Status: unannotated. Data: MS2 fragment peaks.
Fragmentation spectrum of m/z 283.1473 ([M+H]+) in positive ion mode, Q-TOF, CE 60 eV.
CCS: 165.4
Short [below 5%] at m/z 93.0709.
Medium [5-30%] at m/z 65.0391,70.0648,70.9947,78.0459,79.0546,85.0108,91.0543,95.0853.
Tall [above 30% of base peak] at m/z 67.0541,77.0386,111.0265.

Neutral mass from [M+H]+: 283.1473 - 1.0073 = 282.1400 Da.
23 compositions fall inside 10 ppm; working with C14H22N2O2S (-0.6 ppm; RDBE 5).
Sub-formulas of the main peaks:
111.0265 C6H7S+, loss of C8H16N2O2
95.0853 C7H11+, loss of C7H12N2O2S
85.0108 C4H5S+, loss of C10H18N2O2
79.0546 C6H7+, loss of C8H16N2O2S
78.0459 C6H6+, loss of C8H17N2O2S
77.0386 C6H5+, loss of C8H18N2O2S
70.0648 C4H8N+, loss of C10H15NO2S; pyrrolinium (proline/pyrrolidine immonium)
67.0541 C5H7+, loss of C9H16N2O2S
65.0391 C5H5+, loss of C9H18N2O2S
Substructures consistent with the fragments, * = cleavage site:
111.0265 *Cc1sccc1C
85.0108 *c1ccsc1*
70.0648 *C1CCN(*)C1
The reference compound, Cc1ccsc1CNC(=O)N1CCC(CCCO)C1, has the formula C14H22N2O2S.
Stereoisomers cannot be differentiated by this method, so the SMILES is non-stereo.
